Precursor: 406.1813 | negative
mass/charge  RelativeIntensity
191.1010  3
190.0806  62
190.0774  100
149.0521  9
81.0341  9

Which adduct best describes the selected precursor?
[M+Cl]-
So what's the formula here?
C20H26FN5O
Give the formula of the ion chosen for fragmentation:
C20H26ClFN5O-
Peak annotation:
190.0774 C10H9FN3-; 81.0341 C5H5O-
Structure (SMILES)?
C=C(C)CN1CCC(NC(=O)Nc2ccnn2Cc2ccc(F)cc2)CC1
MS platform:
Bruker timsTOF Pro 2
Which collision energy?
40 eV
Collision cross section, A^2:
202.5
